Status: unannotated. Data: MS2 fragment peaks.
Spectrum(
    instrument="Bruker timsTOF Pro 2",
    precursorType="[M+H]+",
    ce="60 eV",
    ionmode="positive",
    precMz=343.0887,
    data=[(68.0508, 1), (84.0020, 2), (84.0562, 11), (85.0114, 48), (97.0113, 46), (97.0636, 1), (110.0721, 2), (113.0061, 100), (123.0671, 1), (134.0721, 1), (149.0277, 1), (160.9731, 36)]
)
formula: C13H18N4O3S2
groups: methoxy; sulfonamide; pyrrolidine; thiophene
smiles: COC1CC(c2nncn2C)N(S(=O)(=O)c2ccc(C)s2)C1
